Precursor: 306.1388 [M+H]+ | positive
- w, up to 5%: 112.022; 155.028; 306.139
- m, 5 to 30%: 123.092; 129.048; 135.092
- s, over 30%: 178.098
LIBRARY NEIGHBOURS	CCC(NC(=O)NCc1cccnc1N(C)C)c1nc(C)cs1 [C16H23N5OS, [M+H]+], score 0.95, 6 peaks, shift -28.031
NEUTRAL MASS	305.1310
CANDIDATE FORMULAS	C10H22ClF2N3O3 (-0.8 ppm), C14H19N5OS (+1.6 ppm), C13H23NO5S (+6.0 ppm), C10H19N5O6 (-6.6 ppm); 27 CHNOPSFCl formulas within 10 ppm
FORMULA	C14H19N5OS
FRAGMENTS	178.098 C9H12N3O+; 155.028 C6H7N2OS+; 135.092 C8H11N2+; 129.048 C5H9N2S+; 123.092 C7H11N2+
RDBE	8
SMILES	c1ccnc(N(C)C)c1CNC(=O)NCc1ncc(C)s1
INSTRUMENT	Bruker timsTOF Pro 2
COLLISION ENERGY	20 eV
CCS	171.0
